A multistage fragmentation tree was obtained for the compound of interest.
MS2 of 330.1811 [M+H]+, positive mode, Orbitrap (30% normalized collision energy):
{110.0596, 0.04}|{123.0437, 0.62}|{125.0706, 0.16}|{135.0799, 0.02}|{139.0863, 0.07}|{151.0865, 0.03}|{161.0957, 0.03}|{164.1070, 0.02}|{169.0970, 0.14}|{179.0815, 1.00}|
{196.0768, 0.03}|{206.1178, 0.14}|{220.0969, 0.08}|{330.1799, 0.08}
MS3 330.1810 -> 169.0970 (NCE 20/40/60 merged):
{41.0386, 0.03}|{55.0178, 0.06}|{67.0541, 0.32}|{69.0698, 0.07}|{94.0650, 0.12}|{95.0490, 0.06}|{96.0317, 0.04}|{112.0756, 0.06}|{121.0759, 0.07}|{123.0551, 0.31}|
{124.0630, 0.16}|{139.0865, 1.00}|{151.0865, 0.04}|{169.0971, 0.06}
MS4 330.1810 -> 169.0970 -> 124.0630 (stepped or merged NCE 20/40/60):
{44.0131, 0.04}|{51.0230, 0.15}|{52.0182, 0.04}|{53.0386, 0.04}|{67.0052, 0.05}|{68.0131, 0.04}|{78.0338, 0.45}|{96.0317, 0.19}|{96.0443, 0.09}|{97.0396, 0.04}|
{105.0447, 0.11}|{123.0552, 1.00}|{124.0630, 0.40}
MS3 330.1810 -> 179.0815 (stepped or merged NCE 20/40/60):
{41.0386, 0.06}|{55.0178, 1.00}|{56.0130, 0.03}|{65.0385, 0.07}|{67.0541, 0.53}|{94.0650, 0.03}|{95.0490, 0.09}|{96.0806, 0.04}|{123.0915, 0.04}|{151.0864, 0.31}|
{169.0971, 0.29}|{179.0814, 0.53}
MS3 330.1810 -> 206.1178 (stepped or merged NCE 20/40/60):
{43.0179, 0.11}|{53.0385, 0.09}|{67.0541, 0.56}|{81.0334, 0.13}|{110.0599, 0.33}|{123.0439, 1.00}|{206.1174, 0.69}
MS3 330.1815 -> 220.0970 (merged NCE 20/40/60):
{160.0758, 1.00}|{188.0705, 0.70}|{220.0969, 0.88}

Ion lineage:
C18H24N3O3+ -(C9H13NO)-> C9H11N2O2+
1. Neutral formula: C18H23N3O3
2. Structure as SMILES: COc1cccc(CCNC(=O)Cn2cnc(C(C)C)cc2=O)c1
